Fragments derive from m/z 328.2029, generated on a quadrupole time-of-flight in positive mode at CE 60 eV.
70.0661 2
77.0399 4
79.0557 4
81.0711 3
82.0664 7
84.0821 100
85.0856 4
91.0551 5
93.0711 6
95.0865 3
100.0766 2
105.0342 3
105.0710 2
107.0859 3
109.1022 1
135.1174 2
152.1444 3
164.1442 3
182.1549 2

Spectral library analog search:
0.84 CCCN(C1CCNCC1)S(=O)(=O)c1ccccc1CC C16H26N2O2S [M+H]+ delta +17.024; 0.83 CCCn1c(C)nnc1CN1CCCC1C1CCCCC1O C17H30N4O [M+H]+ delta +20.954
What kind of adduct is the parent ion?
[M+H]+
Formulas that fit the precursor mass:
C13H31Cl2N5 (-0.1 ppm), C10H27FN7O2P (+2.6 ppm), C9H26FN9OS (-2.7 ppm), C19H25N3O2 (+2.9 ppm), C15H31ClFNO3 (-6.2 ppm); 27 CHNOPSFCl formulas within 10 ppm
What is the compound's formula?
C19H25N3O2
Give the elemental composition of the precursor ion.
C19H26N3O2+
Annotate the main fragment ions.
152.1444 C10H18N+, 93.0711 C7H9+, 91.0551 C7H7+, 84.0821 C5H10N+, 82.0664 C5H8N+, 81.0711 C6H9+, 79.0557 C6H7+, 77.0399 C6H5+
Which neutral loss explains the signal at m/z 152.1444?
C9H8N2O2
Are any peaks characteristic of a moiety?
77.0399 = phenyl
RDBE:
9
Proposed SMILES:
c1ccccc1-c1nnc(CN2CCCC2C2CCCCC2O)o1
